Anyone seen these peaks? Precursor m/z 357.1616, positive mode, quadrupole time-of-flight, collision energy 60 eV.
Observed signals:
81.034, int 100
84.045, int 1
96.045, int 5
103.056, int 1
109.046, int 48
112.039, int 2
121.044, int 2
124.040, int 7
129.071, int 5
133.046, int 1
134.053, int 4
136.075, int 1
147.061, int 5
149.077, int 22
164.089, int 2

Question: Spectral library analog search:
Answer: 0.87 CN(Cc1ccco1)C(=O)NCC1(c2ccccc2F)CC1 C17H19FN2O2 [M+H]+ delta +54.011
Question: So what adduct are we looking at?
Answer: [M+H]+
Question: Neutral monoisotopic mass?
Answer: 356.1536
Question: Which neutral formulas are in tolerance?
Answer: C20H21FN2O3 (+2.0 ppm), C20H24N2O2S (-4.3 ppm), C11H26FN6O2PS (-4.6 ppm); 69 CHNOPSFCl formulas within 10 ppm
Question: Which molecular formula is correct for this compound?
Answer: C20H21FN2O3
Question: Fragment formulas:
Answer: 149.077 C10H10F+; 109.046 C7H6F+; 81.034 C5H5O+
Question: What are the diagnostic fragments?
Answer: 109.046 = fluorobenzyl
Question: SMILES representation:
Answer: c1cc(F)ccc1C1CCN(C(=O)C2CC(=O)N(Cc3ccco3)C2)C1
